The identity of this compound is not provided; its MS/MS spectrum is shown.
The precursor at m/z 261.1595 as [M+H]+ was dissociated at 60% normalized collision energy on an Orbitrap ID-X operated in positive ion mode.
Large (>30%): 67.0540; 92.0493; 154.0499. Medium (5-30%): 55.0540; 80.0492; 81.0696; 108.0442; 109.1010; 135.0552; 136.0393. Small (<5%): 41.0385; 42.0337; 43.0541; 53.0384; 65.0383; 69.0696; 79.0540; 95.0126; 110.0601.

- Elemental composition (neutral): C15H20N2O2
- Candidate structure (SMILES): Cn1ccc(=O)c(C(=O)NC2CCCC3(CC3)C2)c1
